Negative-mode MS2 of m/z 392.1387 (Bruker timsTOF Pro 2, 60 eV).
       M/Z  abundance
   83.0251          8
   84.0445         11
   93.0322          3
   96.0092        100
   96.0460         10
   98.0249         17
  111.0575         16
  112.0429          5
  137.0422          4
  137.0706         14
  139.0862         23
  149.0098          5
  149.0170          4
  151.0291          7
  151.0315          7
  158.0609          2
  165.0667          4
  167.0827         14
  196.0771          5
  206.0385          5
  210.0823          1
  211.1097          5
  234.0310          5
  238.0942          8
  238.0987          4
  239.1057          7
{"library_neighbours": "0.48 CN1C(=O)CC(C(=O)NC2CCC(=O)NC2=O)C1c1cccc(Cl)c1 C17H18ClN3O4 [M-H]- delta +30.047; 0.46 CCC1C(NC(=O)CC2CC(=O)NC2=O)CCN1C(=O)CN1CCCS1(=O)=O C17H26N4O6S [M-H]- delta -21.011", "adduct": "[M-H]-", "neutral_mass": "393.1455", "formula": "C19H24ClN3O4", "fragments": "167.0827 C8H11N2O2-, 111.0575 C5H7N2O-, 98.0249 C4H4NO2-, 96.0092 C4H2NO2-, 84.0445 C4H6NO-", "rdbe": "9", "name": "ethyl 3-[2-(3-chlorophenyl)-1-methyl-5-oxopyrrolidine-3-amido]pyrrolidine-1-carboxylate", "smiles": "N(C(=O)C1CC(=O)N(C)C1c1cccc(Cl)c1)C1CCN(C(=O)OCC)C1"}
